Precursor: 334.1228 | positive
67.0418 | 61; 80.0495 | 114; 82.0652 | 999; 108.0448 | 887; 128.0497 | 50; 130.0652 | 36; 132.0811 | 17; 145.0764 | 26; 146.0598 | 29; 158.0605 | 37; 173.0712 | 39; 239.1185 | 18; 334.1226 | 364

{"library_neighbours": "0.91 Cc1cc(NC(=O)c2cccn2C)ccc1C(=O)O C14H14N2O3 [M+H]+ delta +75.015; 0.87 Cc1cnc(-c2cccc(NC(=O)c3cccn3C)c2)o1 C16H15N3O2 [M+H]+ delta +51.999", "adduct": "[M+H]+", "candidate_formulas": "C16H19N3O3S (+2.4 ppm), C15H21ClFNO4 (+3.6 ppm), C9H19F3N5O3P (-6.7 ppm); 68 CHNOPSFCl formulas within 10 ppm", "formula": "C16H19N3O3S", "fragments": "108.0448 C6H6NO+; 82.0652 C5H8N+; 80.0495 C5H6N+", "smiles": "O=C(Nc1cccc2c1CCN(S(C)(=O)=O)C2)c1cccn1C", "name": "N-(2-methanesulfonyl-1,2,3,4-tetrahydroisoquinolin-5-yl)-1-methyl-1H-pyrrole-2-carboxamide", "instrument": "Bruker timsTOF Pro 2", "collision_energy": "stepped 20/40/60 eV", "ccs": "172.8"}
